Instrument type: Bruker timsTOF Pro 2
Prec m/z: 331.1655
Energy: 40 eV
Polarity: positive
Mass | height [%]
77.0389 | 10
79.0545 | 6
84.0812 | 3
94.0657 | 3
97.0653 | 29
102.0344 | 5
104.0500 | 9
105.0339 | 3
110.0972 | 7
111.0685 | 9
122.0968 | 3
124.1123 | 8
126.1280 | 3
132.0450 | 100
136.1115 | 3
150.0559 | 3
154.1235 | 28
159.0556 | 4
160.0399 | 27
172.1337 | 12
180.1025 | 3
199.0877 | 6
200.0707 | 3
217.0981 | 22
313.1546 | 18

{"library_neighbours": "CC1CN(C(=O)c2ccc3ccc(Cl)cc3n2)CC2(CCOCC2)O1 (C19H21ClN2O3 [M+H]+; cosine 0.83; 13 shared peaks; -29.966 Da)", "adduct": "[M+H]+", "neutral_mass": "330.1580", "formula": "C18H22N2O4", "smiles": "CC1CN(C(=O)Cc2noc3ccccc23)CC2(CCOCC2)O1"}
